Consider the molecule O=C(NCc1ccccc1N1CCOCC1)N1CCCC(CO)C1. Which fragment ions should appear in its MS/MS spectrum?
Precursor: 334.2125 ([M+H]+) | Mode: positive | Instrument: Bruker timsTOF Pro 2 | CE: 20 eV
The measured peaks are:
high (over 30%)	219.114 [C12H15N2O2+],334.213 [C18H28N3O3+]
mid (5 to 30%)	116.108 [C6H14NO+],142.087 [C7H12NO2+],164.108 [C10H14NO+],176.108 [C11H14NO+]
